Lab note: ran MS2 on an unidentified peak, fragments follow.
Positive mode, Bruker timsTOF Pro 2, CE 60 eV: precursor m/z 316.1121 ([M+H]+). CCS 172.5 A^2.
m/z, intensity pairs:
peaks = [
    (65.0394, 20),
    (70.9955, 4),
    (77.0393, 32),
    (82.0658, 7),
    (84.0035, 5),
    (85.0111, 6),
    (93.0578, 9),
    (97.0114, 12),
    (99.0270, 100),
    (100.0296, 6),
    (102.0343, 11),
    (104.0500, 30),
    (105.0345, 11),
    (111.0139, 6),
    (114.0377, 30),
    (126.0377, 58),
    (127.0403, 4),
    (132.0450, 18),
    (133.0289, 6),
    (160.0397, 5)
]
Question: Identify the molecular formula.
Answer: C16H17N3O2S
Question: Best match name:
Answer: 2-(1,2-benzoxazol-3-yl)-N-[(5-ethyl-1,3-thiazol-2-yl)methyl]-N-methylacetamide
Question: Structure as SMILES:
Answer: o1nc(CC(=O)N(C)Cc2ncc(CC)s2)c2ccccc12
